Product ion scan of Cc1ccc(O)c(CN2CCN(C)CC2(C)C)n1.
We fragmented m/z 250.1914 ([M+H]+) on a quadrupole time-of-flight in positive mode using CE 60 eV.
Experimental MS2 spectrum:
67.054 -> I=4 (C5H7+);
70.065 -> I=2 (C4H8N+);
77.039 -> I=5 (C6H5+);
78.034 -> I=5 (C5H4N+);
81.033 -> I=2;
82.065 -> I=5 (C5H8N+);
84.081 -> I=5 (C5H10N+);
86.097 -> I=9 (C5H12N+);
92.050 -> I=2 (C6H6N+);
93.058 -> I=18 (C6H7N+);
94.065 -> I=100 (C6H8N+);
95.049 -> I=7;
96.081 -> I=5 (C6H10N+);
97.088 -> I=3 (C6H11N+);
98.097 -> I=8 (C6H12N+);
111.093 -> I=3 (C6H11N2+);
112.113 -> I=4 (C7H14N+);
122.061 -> I=38 (C7H8NO+)
Ion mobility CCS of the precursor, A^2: 157.1
